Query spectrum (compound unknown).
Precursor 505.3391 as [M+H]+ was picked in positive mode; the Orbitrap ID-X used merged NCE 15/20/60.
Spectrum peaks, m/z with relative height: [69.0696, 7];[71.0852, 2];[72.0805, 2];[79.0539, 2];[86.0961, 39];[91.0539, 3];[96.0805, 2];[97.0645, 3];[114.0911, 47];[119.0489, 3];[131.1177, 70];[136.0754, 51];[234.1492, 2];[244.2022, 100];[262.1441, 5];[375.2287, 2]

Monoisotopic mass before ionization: 504.3312
Calculated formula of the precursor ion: C27H45N4O5+
What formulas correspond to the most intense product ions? 244.2022 C12H26N3O2+; 136.0754 C8H10NO+; 131.1177 C6H15N2O+
Key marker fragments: 136.0754 = tyrosine immonium, 91.0539 = benzyl/tropylium, 86.0961 = leucine/isoleucine immonium
Which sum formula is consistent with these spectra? C27H44N4O5
Predicted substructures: amide; phenol; benzene ring
Canonical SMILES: CCCCCC(=O)NC(Cc1ccc(O)cc1)C(=O)NC(C(=O)NCCCCCC(N)=O)C(C)CC
Proper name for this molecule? dihexa
